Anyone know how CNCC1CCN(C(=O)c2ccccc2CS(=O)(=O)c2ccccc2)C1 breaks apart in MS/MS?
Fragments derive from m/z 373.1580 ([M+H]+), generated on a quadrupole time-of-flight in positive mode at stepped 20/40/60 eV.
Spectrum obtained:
x 90.0471, int 2, ann C7H6+
x 97.0114, int 11, ann C5H5S+
x 118.0419, int 2, ann C8H6O+
x 119.0500, int 4, ann C8H7O+
x 125.0063, int 37, ann C6H5OS+
x 177.0709, int 7
x 194.0734, int 3
x 195.0811, int 21
x 231.1499, int 5, ann C14H19N2O+
x 259.0430, int 17, ann C14H11O3S+
x 373.1598, int 100, ann C20H25N2O3S+
